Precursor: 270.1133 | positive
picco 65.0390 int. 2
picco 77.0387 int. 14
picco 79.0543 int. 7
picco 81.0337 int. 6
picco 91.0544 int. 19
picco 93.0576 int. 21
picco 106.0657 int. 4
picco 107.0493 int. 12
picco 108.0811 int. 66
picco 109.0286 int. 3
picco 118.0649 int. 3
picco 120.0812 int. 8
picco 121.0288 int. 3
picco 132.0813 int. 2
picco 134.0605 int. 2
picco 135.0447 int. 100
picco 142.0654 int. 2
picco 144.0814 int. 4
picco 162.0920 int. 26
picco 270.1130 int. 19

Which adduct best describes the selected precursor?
[M+H]+
Formula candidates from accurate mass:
C13H16FNO4 (-1.2 ppm), C16H15NO3 (+3.1 ppm), C8H20ClN5OS (-6.3 ppm); 21 CHNOPSFCl formulas within 10 ppm
Proposed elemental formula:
C16H15NO3
Which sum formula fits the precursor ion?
C16H16NO3+
Which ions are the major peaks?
162.0920 C10H12NO+, 135.0447 C8H7O2+, 108.0811 C7H10N+, 93.0576 C6H7N+, 91.0544 C7H7+
Calc. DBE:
10
Key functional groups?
amide, benzene ring
SMILES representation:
c1(NC(=O)C2COc3ccccc3O2)cccc(C)c1
Instrument:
Bruker timsTOF Pro 2
Energy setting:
20/40/60 eV combined
CCS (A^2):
160.7
